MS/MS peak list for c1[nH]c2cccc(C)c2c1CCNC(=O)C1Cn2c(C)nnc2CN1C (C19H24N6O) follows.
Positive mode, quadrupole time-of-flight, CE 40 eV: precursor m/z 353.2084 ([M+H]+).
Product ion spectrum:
353.210:140 <C19H25N6O+>, 179.094:139 <C8H11N4O+>, 158.097:518 <C11H12N+>, 151.098:1000 <C7H11N4+>, 143.074:60 <C10H9N+>, 125.083:108 <C5H9N4+>, 110.072:85 <C5H8N3+>, 84.057:54 <C3H6N3+>
